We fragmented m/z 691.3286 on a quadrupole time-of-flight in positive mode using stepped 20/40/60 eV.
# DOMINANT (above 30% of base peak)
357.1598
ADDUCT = [2M+Na]+
FORMULA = C18H23FN2O3
